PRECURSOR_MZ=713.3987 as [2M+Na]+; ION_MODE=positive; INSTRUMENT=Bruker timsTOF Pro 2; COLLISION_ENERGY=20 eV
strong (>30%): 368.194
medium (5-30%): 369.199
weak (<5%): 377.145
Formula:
C19H27N3O3
